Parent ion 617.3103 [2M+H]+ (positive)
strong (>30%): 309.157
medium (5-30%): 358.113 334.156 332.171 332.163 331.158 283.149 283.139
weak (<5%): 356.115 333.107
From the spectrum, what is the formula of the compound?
C19H20N2O2
Which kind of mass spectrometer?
Bruker timsTOF Pro 2
CE:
20 eV
CCS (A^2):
240.7
